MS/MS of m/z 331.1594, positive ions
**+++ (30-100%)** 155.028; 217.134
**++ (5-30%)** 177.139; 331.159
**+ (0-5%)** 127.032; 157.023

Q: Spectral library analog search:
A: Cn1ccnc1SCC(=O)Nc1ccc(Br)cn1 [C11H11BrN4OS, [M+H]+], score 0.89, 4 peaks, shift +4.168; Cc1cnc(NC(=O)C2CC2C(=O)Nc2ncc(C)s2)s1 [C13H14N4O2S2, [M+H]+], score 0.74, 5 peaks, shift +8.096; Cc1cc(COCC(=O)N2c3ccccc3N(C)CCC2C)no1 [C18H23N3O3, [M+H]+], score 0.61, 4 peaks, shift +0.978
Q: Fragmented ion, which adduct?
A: [M+H]+
Q: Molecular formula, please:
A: C17H22N4OS
Q: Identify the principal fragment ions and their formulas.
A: 217.134 C13H17N2O+; 177.139 C11H17N2+; 155.028 C6H7N2OS+
Q: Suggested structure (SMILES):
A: Cn1ccnc1SCC(=O)Nc1ccccc1N1CCCCC1
Q: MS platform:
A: Bruker timsTOF Pro 2
Q: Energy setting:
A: 20 eV
Q: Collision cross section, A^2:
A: 176.1
